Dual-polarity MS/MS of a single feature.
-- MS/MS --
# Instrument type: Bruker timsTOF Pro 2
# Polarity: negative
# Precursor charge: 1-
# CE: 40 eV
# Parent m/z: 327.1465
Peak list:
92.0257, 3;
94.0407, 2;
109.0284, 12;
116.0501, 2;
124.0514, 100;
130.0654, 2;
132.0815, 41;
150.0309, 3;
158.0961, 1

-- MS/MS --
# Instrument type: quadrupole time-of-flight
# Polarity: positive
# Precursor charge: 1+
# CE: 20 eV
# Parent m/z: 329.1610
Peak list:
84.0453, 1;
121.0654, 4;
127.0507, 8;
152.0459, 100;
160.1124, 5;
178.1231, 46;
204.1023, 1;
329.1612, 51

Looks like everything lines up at 328.1538 from 327.1465 as [M-H]-; 328.1537 from 329.1610 as [M+H]+ neutral.
Which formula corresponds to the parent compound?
C17H20N4O3
Main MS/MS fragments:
from the [M+H]+ precursor, 178.1231 C11H16NO+, 160.1124 C11H14N+, 152.0459 C6H6N3O2+, 127.0507 C5H7N2O2+, 121.0654 C8H9O+
SMILES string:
COc1nccc(NC(=O)N2CC(C)OC(c3ccccc3)C2)n1
Give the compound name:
N-(2-methoxypyrimidin-4-yl)-2-methyl-6-phenylmorpholine-4-carboxamide
